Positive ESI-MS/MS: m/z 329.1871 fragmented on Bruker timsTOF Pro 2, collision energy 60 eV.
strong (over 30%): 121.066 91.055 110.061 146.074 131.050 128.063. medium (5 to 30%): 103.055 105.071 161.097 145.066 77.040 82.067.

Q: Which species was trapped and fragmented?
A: [M+H]+
Q: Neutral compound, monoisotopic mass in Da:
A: 328.1787
Q: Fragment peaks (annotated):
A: 121.066 C8H9O+; 110.061 C6H8NO+; 91.055 C7H7+
Q: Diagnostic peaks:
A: 91.055 = benzyl/tropylium; 77.040 = phenyl
Q: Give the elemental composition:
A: C19H24N2O3
Q: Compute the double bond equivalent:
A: 9
Q: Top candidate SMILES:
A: COc1ccc(C2CCN(C(=O)CCc3c(C)noc3C)C2)cc1
